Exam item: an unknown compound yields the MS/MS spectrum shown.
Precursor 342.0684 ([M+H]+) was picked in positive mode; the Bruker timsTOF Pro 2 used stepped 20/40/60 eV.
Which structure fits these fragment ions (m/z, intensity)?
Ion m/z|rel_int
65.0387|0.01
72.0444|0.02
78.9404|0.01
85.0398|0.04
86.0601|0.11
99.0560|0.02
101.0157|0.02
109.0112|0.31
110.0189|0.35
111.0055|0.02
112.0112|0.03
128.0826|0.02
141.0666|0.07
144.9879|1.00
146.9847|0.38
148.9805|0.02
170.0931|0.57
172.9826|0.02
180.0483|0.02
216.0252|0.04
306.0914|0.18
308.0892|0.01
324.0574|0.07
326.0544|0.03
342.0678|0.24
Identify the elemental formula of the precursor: C14H17ClN3O3S+
Fragment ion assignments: 324.0574 C14H15ClN3O2S+, 306.0914 C14H16N3O3S+, 170.0931 C7H12N3O2+, 144.9879 C6H6ClS+, 141.0666 C6H9N2O2+, 110.0189 C6H6S+, 109.0112 C6H5S+, 86.0601 C4H8NO+
What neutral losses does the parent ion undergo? H2O (water) to 324.0574; ClH (hydrogen chloride) to 306.0914
Which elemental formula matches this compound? C14H16ClN3O3S
In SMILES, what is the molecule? Cc1nnc(C2CN(C(=O)C(C)c3ccc(Cl)s3)CCO2)o1
